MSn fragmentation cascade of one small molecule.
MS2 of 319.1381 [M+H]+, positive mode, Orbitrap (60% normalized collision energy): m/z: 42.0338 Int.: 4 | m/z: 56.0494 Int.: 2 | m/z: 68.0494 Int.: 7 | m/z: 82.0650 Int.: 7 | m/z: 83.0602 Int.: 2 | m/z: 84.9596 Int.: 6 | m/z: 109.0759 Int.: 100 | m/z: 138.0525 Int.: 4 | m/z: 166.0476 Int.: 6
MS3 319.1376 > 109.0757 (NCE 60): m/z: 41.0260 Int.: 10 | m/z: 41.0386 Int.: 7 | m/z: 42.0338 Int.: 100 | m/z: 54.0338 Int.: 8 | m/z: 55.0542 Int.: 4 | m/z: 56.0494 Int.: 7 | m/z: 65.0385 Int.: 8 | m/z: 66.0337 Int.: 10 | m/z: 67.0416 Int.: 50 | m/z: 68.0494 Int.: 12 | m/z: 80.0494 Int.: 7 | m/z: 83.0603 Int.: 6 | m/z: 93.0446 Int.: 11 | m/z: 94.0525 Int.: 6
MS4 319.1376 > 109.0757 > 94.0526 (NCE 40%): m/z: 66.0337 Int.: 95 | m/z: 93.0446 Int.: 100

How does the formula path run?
C13H18F3N4O2+ -(C7H9F3N2O2)-> C6H9N2+ -(CH3)-> C5H6N2+
1. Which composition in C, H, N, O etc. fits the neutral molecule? C13H17F3N4O2
2. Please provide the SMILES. CC(C(=O)N1CC(C(N)=O)C(C(F)(F)F)C1)c1cnn(C)c1
